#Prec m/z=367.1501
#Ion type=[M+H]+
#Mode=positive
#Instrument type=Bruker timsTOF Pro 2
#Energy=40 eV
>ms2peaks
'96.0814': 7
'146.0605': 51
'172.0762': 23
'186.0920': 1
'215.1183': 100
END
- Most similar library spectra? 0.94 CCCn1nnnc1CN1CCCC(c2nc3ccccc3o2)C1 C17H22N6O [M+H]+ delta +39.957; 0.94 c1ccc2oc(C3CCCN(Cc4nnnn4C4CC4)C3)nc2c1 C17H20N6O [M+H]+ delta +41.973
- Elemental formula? C16H17F3N6O
- Key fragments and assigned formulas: 215.1183 C13H15N2O+, 172.0762 C11H10NO+, 146.0605 C9H8NO+
- Assigned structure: N1(Cc2nnnn2CC(F)(F)F)CCCC(c2nc3ccccc3o2)C1
